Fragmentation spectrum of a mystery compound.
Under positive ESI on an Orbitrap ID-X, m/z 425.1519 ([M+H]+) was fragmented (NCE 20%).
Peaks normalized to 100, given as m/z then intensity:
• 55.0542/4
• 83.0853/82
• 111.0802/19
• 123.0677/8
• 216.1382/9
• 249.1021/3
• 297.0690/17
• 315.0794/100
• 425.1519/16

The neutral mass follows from [M+H]+ as 425.1519 - 1.0073 = 424.1446 Da.
The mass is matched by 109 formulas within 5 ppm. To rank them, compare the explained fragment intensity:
C17H25N6O3PS -0.1 ppm, 100%
C11H24F3N6O6P -0.2 ppm, 100%
C16H21FN8O3S +1.1 ppm, 100%
C13H22F2N8O4S -1.5 ppm, 100%
C23H24N2O4S -2.5 ppm, 100%
Equal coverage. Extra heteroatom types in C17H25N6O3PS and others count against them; C23H24N2O4S stands (-2.5 ppm, RDBE 13).
Observed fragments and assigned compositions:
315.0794 C16H15N2O3S+, loss of C7H10O
297.0690 C16H13N2O2S+, loss of C7H12O2
216.1382 C14H18NO+, loss of C9H7NO3S
111.0802 C7H11O+, loss of C16H14N2O3S
83.0853 C6H11+, loss of C17H14N2O4S
Structural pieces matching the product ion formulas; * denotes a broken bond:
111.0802 *C(=O)C1CCCCC1
83.0853 *C1CCCCC1
Pretty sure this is COc1ccc(N(C(=O)C2CCCCC2)S(=O)(=O)c2cccc3cccnc23)cc1 - formula checks out as C23H24N2O4S.
